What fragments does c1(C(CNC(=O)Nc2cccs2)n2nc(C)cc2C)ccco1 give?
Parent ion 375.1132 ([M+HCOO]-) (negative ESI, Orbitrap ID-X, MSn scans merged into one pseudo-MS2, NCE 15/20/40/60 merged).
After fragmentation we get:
+++ (>30%): 329.1073 [C16H17N4O2S-] 152.0175 [C7H6NOS-] 141.0125 [C5H5N2OS-] 98.0069 [C4H4NS-] 41.9983 [CNO-]
++ (5-30%): 184.0435 96.9991 [C4H3NS-] 95.0613 [C5H7N2-]
